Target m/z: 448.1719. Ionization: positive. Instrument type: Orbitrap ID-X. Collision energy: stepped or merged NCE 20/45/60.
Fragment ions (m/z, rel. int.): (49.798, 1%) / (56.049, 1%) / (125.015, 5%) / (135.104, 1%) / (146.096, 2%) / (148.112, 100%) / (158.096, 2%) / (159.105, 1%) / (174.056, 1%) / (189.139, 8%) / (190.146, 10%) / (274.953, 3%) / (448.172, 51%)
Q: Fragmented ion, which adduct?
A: [M+H]+
Q: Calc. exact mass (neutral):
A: 447.1650
Q: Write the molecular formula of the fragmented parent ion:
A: C22H30N3O3S2+
Q: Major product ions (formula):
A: 190.146 C12H18N2+, 189.139 C12H17N2+, 148.112 C10H14N+
Q: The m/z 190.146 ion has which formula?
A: C12H18N2+
Q: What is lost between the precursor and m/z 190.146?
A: C10H12NO3S2
Q: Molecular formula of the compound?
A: C22H29N3O3S2
Q: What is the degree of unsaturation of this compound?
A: 10
Q: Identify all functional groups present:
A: amide, aniline nitrogen, sulfonamide, benzene ring, piperazine, thiophene
Q: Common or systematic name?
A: 1-(2-{[4-(2,5-DIMETHYLPHENYL)PIPERAZIN-1-YL]SULFONYL}-4H,5H,6H,7H-THIENO[3,2-C]PYRIDIN-5-YL)PROPAN-1-ONE
Q: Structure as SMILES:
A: c1(N2CCN(S(=O)(=O)c3cc4c(s3)CCN(C(=O)CC)C4)CC2)cc(C)ccc1C
